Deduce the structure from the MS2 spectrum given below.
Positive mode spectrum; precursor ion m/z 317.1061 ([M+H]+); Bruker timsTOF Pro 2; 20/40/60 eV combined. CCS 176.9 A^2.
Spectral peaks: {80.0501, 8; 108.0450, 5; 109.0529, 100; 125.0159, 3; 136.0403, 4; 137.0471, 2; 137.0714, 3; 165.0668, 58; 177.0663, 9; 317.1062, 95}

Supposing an [M+H]+ ion, M works out to 317.1061 - 1.0073 = 316.0988 Da.
Taking C17H17ClN2O2 from the 60 candidates at 10 ppm (+3.1 ppm error, RDBE 10).
Working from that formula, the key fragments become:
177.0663 C9H9N2O2+, loss of C8H9Cl
136.0403 C7H6NO2+, loss of C10H12ClN
125.0159 C7H6Cl+, loss of C10H12N2O2; chlorobenzyl
108.0450 C6H6NO+, loss of C11H12ClNO
80.0501 C5H6N+, loss of C12H12ClNO2
Candidate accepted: Cn1ccc(C(=O)N2CC(Cc3ccccc3Cl)C2)cc1=O, C17H17ClN2O2.
